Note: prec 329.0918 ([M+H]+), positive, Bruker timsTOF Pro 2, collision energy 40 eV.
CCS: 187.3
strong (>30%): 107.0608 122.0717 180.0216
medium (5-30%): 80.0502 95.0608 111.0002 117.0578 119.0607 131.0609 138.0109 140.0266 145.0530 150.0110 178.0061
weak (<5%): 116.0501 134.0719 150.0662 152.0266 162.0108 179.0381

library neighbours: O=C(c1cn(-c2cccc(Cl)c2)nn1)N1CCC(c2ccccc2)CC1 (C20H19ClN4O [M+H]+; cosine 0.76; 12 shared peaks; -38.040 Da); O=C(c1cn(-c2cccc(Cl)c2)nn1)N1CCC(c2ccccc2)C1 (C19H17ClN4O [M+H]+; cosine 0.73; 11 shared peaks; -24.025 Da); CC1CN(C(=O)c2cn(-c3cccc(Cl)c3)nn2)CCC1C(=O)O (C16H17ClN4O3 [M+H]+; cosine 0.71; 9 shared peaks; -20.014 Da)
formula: C15H13ClN6O
precursor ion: C15H14ClN6O+
fragments: 122.0717 C6H8N3+, 111.0002 C6H4Cl+, 107.0608 C6H7N2+, 95.0608 C5H7N2+, 80.0502 C5H6N+
smiles: O=C(c1cn(-c2ccc(Cl)cc2)nn1)N1CCc2nc[nH]c2C1
